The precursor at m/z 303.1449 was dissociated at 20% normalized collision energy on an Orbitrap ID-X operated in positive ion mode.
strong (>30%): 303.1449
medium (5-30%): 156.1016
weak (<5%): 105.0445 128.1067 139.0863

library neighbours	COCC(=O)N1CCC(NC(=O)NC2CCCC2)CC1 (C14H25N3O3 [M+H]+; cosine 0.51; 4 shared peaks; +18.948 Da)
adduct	[M+H]+
candidate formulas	C15H18N4O3 (-0.9 ppm), C12H24F2O4S (+4.3 ppm), C12H19FN4O4 (-4.7 ppm); 18 CHNOPSFCl formulas within 5 ppm
formula	C15H18N4O3
fragments	156.1016 C8H14NO2+, 139.0863 C7H11N2O+
smiles	c1cncc(-c2noc(C3CCCCN3C(=O)COC)n2)c1
name	2-METHOXY-1-{2-[3-(PYRIDIN-3-YL)-1,2,4-OXADIAZOL-5-YL]PIPERIDIN-1-YL}ETHAN-1-ONE
